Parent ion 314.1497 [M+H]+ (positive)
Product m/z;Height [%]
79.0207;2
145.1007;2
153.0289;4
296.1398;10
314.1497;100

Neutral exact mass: 313.1426
Which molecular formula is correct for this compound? C17H19N3O3
Q: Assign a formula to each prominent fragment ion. 296.1398 C17H18N3O2+, 153.0289 C6H5N2O3+
Note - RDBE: 10
What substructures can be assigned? carboxylic acid, amide, benzene ring, pyrrolidine, pyrazole
Putative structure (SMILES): Cn1nc(C(=O)O)cc1C(=O)N1CCC(Cc2ccccc2)C1
Instrument: Orbitrap ID-X
Collision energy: 20% (normalized)
